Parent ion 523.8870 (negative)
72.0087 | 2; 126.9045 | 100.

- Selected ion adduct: [M-H]-
- What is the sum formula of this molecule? C15H13I2NO4
- Which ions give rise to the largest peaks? 126.9045 I-
- Identify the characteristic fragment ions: 126.9045 = iodide
- What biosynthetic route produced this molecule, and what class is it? Amino acids and Peptides; Small peptides; Aminoacids
- Structure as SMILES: NC(Cc1ccc(Oc2ccc(O)c(I)c2)c(I)c1)C(=O)O
- Proper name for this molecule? 3,3'-Diiodo-L-thyronine
- Which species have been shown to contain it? Homo sapiens
- Instrument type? Orbitrap ID-X
- Collision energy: 60% (normalized)
